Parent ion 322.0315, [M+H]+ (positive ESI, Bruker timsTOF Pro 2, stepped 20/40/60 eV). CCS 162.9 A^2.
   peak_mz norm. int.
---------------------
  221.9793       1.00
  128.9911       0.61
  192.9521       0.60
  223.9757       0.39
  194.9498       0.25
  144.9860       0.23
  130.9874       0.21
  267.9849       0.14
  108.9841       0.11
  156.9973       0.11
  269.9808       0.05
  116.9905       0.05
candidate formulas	C12H13ClFNO4S (+1.4 ppm), C10H9F6NO2S (-5.0 ppm), C9H13ClN5O2PS (+8.1 ppm), C9H17ClFNO4S2 (-9.1 ppm); 86 CHNOPSFCl formulas within 10 ppm
formula	C12H13ClFNO4S
precursor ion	C12H14ClFNO4S+
fragments	267.9849 C8H8ClFNO4S+; 221.9793 C7H6ClFNO2S+; 192.9521 C6H3ClFO2S+; 128.9911 C6H3ClF+; 108.9841 C6H2Cl+
smiles	O=C(O)CN(CC1CC1)S(=O)(=O)c1ccc(F)cc1Cl
